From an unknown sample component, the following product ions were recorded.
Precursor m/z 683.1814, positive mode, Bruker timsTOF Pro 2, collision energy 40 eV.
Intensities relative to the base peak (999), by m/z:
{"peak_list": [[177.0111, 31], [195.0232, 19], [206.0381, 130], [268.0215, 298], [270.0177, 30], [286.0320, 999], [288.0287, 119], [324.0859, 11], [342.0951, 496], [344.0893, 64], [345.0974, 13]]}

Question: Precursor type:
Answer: [2M+H]+
Question: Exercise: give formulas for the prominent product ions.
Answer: 206.0381 C9H8N3OS+
Question: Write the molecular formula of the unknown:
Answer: C14H19N3O3S2
Question: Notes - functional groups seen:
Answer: amide, sulfone, thiophene, pyrazole
Question: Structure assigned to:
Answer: N-[2-(2-methylpropane-2-sulfonyl)ethyl]-3-(thiophen-2-yl)-1H-pyrazole-5-carboxamide
Question: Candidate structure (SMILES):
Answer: c1(C(=O)NCCS(=O)(=O)C(C)(C)C)cc(-c2cccs2)n[nH]1
